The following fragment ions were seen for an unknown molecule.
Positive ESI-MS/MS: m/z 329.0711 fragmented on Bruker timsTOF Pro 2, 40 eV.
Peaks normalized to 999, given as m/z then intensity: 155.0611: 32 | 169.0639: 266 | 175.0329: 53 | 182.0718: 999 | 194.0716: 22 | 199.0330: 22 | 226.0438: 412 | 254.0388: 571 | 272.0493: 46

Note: [M+H]+ assumed; M = 329.0711 - 1.0073 = 328.0638 Da.
Formula: C15H12N4O3S, +2.5 ppm, RDBE 12 (one of 95 candidates at 10 ppm).
Taking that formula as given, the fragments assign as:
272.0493 C13H10N3O2S+, loss of C2H3NO
254.0388 C13H8N3OS+, loss of C2H5NO2
226.0438 C12H8N3S+, loss of C3H5NO3
Thus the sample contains carbamoylmethyl 2-(1-phenyl-1H-pyrazol-4-yl)-1,3-thiazole-4-carboxylate (C15H12N4O3S), drawn as NC(=O)COC(=O)c1csc(-c2cnn(-c3ccccc3)c2)n1.
